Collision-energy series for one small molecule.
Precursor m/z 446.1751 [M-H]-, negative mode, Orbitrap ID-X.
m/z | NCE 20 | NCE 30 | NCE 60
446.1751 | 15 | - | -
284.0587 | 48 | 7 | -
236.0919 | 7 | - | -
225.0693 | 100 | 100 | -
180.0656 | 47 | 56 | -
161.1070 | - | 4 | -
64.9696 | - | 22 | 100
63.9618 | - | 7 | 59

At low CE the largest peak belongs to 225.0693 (C10H13N2O2S-); by high CE, 64.9696 (HO2S-) is largest.
Question: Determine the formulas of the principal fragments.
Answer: 284.0587 C12H14NO5S-, 225.0693 C10H13N2O2S-, 64.9696 HO2S-, 63.9618 O2S-
Question: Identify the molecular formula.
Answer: C22H29N3O5S
Question: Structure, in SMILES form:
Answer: COc1cc(OC)cc(C(=O)NCCCS(=O)(=O)N2CCN(c3ccccc3)CC2)c1
